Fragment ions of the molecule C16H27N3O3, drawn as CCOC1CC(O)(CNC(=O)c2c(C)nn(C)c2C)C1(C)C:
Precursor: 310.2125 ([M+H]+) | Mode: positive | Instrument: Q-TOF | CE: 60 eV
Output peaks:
**Dominant, over 30%** 137.071 [C7H9N2O+]
**Intermediate, 5 to 30%** 109.076 [C6H9N2+]	110.084 [C6H10N2+]	111.092 [C6H11N2+]
**Minor, up to 5%** 70.065 [C4H8N+]	79.054 [C6H7+]	81.070 [C6H9+]	122.048 [C6H6N2O+]
